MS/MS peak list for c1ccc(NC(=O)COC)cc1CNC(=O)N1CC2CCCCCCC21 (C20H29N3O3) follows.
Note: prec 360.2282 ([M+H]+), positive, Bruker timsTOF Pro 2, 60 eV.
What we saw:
67.054   8% (C5H7+)
77.039   9% (C6H5+)
79.054   25% (C6H7+)
81.070   54% (C6H9+)
91.054   42% (C7H7+)
105.070   14% (C8H9+)
106.065   62% (C7H8N+)
107.073   28% (C7H9N+)
110.073   45%
118.065   83% (C8H8N+)
120.081   54% (C8H10N+)
135.068   68% (C8H9NO+)
146.060   20% (C9H8NO+)
150.092   100% (C9H12NO+)
161.071   31% (C9H9N2O+)
178.087   19% (C10H12NO2+)
